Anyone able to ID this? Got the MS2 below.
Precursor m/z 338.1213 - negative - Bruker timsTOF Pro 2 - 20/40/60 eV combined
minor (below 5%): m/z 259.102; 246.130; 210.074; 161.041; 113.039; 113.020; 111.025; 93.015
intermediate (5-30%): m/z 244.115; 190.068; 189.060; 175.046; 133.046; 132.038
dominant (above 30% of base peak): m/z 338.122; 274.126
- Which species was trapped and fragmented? [M-H]-
- Which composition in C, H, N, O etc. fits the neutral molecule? C17H19F2NO4
- Structure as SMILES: O=C(O)CN(C(=O)C1CC1c1c(F)cccc1F)C1CCOCC1
